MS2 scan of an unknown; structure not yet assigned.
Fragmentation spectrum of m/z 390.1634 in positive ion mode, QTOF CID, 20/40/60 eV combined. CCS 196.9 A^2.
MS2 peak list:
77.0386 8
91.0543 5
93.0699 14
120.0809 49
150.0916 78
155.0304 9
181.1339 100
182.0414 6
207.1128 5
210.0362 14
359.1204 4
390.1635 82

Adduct [M+H]+ -> M = 390.1634 - 1.0073 = 389.1561 Da
Mass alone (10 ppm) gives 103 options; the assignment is C20H21F2N3O3, error +2.6 ppm, RDBE 11.
Annotated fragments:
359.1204 C19H17F2N2O3+, loss of methylamine (CH5N)
210.0362 C10H6F2NO2+, loss of C10H16N2O
207.1128 C11H15N2O2+, loss of C9H7F2NO
182.0414 C9H6F2NO+, loss of C11H16N2O2
181.1339 C10H17N2O+, loss of C10H5F2NO2
150.0916 C9H12NO+, loss of C11H10F2N2O2
120.0809 C8H10N+, loss of C12H12F2N2O3
91.0543 C7H7+, loss of C13H15F2N3O3
77.0386 C6H5+, loss of C14H17F2N3O3; phenyl
Cleavage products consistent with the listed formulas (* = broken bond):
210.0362 *C(=O)c1cc2c(OC(F)F)cccc2[nH]1
207.1128 *C(=O)N(C)Cc1ncc(C)c(OC)c1C
182.0414 *c1cc2c(OC(F)F)cccc2[nH]1
181.1339 *N(C)Cc1ncc(C)c(OC)c1C
The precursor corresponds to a C20H21F2N3O3 species with structure C(c1ncc(C)c(OC)c1C)N(C)C(=O)c1cc2c(OC(F)F)cccc2[nH]1.
